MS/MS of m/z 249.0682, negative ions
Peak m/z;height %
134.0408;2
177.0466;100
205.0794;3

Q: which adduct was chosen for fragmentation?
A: [M-H]-
Q: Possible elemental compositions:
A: C12H11FN2O3 (+0.4 ppm), C10H13F3N2S (+1.3 ppm), C9H15ClF4O (+2.9 ppm), C12H14N2O2S (-8.5 ppm); 23 CHNOPSFCl formulas within 10 ppm
Q: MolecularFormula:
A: C12H11FN2O3
Q: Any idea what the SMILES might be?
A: O=C(O)CCNC(=O)c1cc2c(F)cccc2[nH]1
Q: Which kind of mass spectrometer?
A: Bruker timsTOF Pro 2
Q: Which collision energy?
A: 20 eV
Q: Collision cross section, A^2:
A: 161.5
